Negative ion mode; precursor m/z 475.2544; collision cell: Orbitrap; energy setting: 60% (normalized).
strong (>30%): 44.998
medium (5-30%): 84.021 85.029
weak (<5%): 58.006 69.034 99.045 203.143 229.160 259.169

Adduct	[M+HCOO]-
Candidate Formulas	C14H33F3N10S (-0.1 ppm), C22H38O8 (-1.1 ppm), C16H39N4O7P (+1.3 ppm), C25H41Cl2F (-1.7 ppm), C26H36ClFN2 (+2.5 ppm); 39 CHNOPSFCl formulas within 5 ppm
Formula	C22H38O8
Fragments	99.045 C5H7O2-, 85.029 C4H5O2-, 84.021 C4H4O2-, 69.034 C4H5O-, 44.998 CHO2-
Smiles	COC1OC(OC)C(O)(CCC2(C)C(C)CCC3(C)C2CC(O)C(O)C32CO2)C1O
